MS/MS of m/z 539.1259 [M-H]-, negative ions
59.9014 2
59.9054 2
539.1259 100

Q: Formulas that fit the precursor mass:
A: C27H34Cl2O3S2 (+1.0 ppm), C25H25ClN6O4S (-2.7 ppm), C25H24N4O8S (+3.1 ppm); 333 CHNOPSFCl formulas within 5 ppm
Q: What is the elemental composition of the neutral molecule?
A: C25H25ClN6O4S
Q: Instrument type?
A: Orbitrap ID-X
Q: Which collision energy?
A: 20% (normalized)
